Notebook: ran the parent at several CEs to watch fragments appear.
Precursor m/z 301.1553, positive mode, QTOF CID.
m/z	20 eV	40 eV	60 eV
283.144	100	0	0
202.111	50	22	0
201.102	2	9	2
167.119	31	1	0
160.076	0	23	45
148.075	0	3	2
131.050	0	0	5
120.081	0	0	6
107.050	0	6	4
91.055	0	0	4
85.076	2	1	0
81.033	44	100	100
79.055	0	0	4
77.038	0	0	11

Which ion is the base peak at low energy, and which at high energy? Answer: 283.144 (C17H19N2O2+) and 81.033 (C5H5O+), respectively.
- Adduct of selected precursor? [M+H]+
- Identify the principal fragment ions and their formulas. 283.144 C17H19N2O2+; 202.111 C12H14N2O+; 167.119 C9H15N2O+; 160.076 C10H10NO+; 81.033 C5H5O+; 77.038 C6H5+
- Neutral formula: C17H20N2O3
- Candidate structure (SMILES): C1CN(Cc2ccco2)CCN1C(=O)Cc1ccccc1O
